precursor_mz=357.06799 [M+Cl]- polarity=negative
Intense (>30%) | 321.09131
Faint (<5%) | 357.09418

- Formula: C15H18N2O4S
- Exercise: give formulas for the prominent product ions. 321.09131 C15H17N2O4S-
- Detected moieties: amide; sulfonamide; benzene ring; furan
- Write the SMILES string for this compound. Cc1ccc(S(=O)(=O)NCCCNC(=O)c2ccco2)cc1
- Instrument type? Orbitrap ID-X
- Collision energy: 20% (normalized)
